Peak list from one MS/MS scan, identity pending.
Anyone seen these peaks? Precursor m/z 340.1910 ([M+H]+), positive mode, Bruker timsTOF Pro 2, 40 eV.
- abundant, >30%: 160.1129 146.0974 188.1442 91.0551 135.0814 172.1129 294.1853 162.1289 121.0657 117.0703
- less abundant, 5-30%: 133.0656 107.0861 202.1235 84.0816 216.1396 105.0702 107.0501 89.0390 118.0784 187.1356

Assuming [M+H]+, subtracting the adduct gives 340.1910 - 1.0073 = 339.1837 Da for the neutral.
Against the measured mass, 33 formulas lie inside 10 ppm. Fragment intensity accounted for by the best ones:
C21H25NO3 +0.8 ppm, 100%
C18H26FNO4 -2.5 ppm, 100%
C15H26N5O2P +3.9 ppm, 100%
Fragment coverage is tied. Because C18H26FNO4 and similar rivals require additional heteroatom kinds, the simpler C21H25NO3 is chosen (+0.8 ppm; RDBE 10).
Taking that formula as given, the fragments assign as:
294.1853 C20H24NO+, loss of CH2O2
188.1442 C13H18N+, loss of C8H8O3
172.1129 C12H14N+, loss of C9H12O3
162.1289 C11H16N+, loss of C10H10O3
160.1129 C11H14N+, loss of C10H12O3
146.0974 C10H12N+, loss of C11H14O3
135.0814 C9H11O+, loss of C12H15NO2
121.0657 C8H9O+, loss of C13H17NO2
91.0551 C7H7+, loss of C14H19NO3; benzyl/tropylium
Candidate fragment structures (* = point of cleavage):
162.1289 *N1CCC(c2ccccc2)CC1
160.1129 *N1CCC(c2ccccc2)CC1
135.0814 *Cc1cccc(OC(*)C)c1
121.0657 *c1cccc(OC(*)C)c1
What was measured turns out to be CC(Oc1cccc(CO)c1)C(=O)N1CCC(c2ccccc2)CC1, i.e. C21H25NO3.
Note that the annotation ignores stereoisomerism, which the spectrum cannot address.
